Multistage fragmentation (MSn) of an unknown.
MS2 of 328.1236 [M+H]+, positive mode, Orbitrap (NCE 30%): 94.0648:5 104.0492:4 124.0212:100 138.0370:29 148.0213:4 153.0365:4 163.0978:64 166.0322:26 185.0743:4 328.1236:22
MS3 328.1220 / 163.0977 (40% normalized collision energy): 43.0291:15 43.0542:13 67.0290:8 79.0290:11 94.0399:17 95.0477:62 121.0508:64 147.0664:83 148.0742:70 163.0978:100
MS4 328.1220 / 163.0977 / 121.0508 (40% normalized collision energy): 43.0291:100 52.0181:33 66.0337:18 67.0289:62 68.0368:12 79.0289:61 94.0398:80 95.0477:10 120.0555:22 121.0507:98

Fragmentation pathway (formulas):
C16H18N5OS+, minus C8H7NOS gives C8H11N4+, minus C3H6 gives C5H5N4+
Formula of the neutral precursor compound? C16H17N5OS. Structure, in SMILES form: CC(C)c1nnc2ccc(SCC(=O)Nc3ccccc3)nn12.
